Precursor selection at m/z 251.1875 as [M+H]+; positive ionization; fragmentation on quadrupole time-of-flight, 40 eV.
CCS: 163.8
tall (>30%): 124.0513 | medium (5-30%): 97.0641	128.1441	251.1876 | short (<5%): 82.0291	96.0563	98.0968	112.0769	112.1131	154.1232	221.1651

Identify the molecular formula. C13H22N4O. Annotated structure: CC1CCN(C(=O)Cc2cnnn2C)CC1(C)C.
